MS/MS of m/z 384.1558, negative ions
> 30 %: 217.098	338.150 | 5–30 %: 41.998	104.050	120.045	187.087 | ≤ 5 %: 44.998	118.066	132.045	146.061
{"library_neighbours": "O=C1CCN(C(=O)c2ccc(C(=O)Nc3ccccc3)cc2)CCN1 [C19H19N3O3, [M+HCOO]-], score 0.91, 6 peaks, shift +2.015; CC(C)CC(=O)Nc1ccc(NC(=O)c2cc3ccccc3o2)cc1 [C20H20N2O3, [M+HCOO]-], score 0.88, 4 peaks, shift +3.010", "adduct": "[M+HCOO]-", "formula": "C19H21N3O3", "precursor_ion": "C20H22N3O5-", "diagnostic_ions": "41.998 = cyanate", "smiles": "O=C(NC(Cc1cccnc1)C(=O)NC1CCOC1)c1ccccc1", "instrument": "Orbitrap ID-X", "collision_energy": "NCE 15/20/60 merged"}
